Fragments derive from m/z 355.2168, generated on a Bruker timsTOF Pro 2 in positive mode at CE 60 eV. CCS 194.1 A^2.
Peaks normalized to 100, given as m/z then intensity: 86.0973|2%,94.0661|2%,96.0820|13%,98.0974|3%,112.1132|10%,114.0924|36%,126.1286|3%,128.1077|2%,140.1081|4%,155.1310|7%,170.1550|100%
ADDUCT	[M+H]+
NEUTRAL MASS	354.2089
FORMULA	C17H30N4O2S
RDBE	5
SMILES	CC1CN(C(C(=O)Nc2nnc(C(C)(C)C)s2)C(C)C)CC(C)O1
